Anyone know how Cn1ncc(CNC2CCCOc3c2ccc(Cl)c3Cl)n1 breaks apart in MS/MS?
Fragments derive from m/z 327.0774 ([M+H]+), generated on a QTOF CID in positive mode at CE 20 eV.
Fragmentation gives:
MZ = np.array([96.057, 113.083, 179.028, 180.035, 215.003])
height = np.array([15, 18, 2, 8, 100])
ion = ["C4H6N3+", "C4H9N4+", "", "", "C10H9Cl2O+"]
CCS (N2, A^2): 173.6
